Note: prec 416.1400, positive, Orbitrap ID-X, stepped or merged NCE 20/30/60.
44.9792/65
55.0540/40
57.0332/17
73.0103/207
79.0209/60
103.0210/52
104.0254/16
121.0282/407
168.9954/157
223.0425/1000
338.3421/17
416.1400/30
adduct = [M+H]+
formula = C19H21N5O4S
precursor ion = C19H22N5O4S+
groups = amide; sulfone; nitrile; benzene ring; morpholine; pyrazole
smiles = S(=O)(=O)(CC1CC1)c1ccc(C(=O)Nc2[nH]nc(N3CCOCC3)c2C#N)cc1
